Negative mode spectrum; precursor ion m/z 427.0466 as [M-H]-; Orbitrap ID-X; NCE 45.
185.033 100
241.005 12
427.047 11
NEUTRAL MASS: 428.0530
FORMULA: C18H10F6N4S
SMILES: FC(F)(F)c1ccc(Nc2nc(-c3c(C(F)(F)F)nc4ccccn34)cs2)cc1
NAME: Antitumor Compound 1
